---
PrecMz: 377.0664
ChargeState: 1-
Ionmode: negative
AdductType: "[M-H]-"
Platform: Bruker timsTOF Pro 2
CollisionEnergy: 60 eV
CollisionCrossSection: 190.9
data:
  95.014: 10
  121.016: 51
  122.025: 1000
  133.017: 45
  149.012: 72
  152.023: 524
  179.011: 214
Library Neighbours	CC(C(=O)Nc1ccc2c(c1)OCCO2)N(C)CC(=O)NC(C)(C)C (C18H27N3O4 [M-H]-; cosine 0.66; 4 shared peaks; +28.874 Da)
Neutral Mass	378.0731
Candidate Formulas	C19H16F2O4S (-0.2 ppm), C17H19ClN4S2 (-0.8 ppm), C16H15ClN4O5 (+1.5 ppm), C10H19FN2O10S (-2.0 ppm), C22H10N4O3 (-4.3 ppm); 171 CHNOPSFCl formulas within 10 ppm
Formula	C16H15ClN4O5
Fragments	179.011 C7H3N2O4-; 122.025 C6H4NO2-
Smiles	COc1cc([N+](=O)[O-])ccc1NC(=O)CNc1ccc(Cl)c(C(N)=O)c1
Name	2-chloro-5-({[(2-methoxy-4-nitrophenyl)carbamoyl]methyl}amino)benzamide
